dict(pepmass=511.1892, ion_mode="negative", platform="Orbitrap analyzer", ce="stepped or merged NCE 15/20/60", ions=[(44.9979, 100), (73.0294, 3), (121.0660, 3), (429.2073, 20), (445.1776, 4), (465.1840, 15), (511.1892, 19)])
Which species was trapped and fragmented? [M+HCOO]-. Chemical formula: C25H32ClFO5. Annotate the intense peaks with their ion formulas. 465.1840 C25H31ClFO5-; 429.2073 C25H30FO5-; 44.9979 CHO2-. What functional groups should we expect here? ester, ketone, alcohol, steroid-type tetracycle. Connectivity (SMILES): O=C1C=CC2(C)C(=C1)CCC1C3CC(C)C(OC(=O)CC)(C(=O)CCl)C3(C)CC(O)C12F. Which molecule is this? Clobetasol propionate.
